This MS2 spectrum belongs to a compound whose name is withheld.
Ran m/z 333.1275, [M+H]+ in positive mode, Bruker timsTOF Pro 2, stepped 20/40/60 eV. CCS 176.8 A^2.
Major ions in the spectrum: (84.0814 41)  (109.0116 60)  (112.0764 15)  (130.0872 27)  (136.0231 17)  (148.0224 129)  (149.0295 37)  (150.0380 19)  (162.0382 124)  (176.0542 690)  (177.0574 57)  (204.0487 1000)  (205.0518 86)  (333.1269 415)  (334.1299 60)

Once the [M+H]+ adduct is accounted for, M = 333.1275 - 1.0073 = 332.1202 Da.
At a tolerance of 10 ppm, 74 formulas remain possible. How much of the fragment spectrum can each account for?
C11H19F3N2O6 +2.1 ppm, 90%
C17H20N2O3S +2.3 ppm, 94%
C15H17FN6S -5.2 ppm, 92%
Equal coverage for C17H20N2O3S and C15H17FN6S in the MS/MS; the formula we report is C17H20N2O3S (+2.3 ppm, RDBE 9).
Here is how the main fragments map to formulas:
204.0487 C11H10NOS+, loss of C6H11NO2
176.0542 C10H10NS+, loss of C7H11NO3
162.0382 C9H8NS+, loss of C8H13NO3
148.0224 C8H6NS+, loss of C9H15NO3
84.0814 C5H10N+, loss of C12H11NO3S
Give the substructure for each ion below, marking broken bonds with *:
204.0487 *C(=O)CCCc1nc2ccccc2s1
176.0542 *CCCc1nc2ccccc2s1
162.0382 *CCc1nc2ccccc2s1
148.0224 *Cc1nc2ccccc2s1
Conclusion: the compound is CC1(C(=O)O)CCN(C(=O)CCCc2nc3ccccc3s2)C1, formula C17H20N2O3S.
